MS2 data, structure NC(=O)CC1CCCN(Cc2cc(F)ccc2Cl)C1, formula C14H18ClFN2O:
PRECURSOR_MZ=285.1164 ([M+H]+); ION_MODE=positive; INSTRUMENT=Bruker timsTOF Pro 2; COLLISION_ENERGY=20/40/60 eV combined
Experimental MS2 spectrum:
107.030	10	C7H4F+
108.037	6	C7H5F+
116.991	3
143.007	100	C7H5ClF+
268.091	38	C14H16ClFNO+
285.117	82	C14H19ClFN2O+
Ion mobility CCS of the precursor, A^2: 160.7
